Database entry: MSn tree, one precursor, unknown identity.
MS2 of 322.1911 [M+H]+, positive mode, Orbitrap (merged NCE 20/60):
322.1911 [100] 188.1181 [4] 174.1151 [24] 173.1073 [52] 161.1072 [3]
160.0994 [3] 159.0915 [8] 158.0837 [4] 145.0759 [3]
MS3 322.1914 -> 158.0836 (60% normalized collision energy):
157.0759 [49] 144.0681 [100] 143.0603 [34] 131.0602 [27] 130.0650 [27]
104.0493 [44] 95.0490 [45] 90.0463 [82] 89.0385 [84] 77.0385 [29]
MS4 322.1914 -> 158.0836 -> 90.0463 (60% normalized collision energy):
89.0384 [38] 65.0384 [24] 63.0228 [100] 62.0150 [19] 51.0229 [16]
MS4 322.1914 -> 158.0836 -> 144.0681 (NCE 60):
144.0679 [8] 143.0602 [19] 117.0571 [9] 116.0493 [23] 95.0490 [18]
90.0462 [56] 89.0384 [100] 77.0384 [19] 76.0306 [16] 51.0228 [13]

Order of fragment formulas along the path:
C20H24N3O+ -(C10H14NO)-> C10H10N2+ -(C3H4N2)-> C7H6+
C20H24N3O+ -(C10H14NO)-> C10H10N2+ -(CH2)-> C9H8N2+
formula: C20H23N3O
smiles: CCc1nc2cc(CNC(=O)Cc3ccccc3C)ccc2n1C
name: N-[(2-ETHYL-1-METHYL-1H-1,3-BENZODIAZOL-5-YL)METHYL]-2-(2-METHYLPHENYL)ACETAMIDE
